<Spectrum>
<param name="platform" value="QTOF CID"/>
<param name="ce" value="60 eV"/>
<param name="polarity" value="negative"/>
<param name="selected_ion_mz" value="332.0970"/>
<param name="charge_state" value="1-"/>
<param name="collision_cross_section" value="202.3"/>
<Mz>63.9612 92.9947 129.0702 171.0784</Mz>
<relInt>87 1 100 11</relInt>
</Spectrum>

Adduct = [M-H]-
Precursor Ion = C17H18NO4S-
Fragments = 129.0702 C10H9-; 63.9612 O2S-
Formula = C17H19NO4S
Groups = amide; benzene ring; furan
Smiles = Cc1oc(-c2ccccc2)c(C(=O)NC2CCS(=O)(=O)C2)c1C
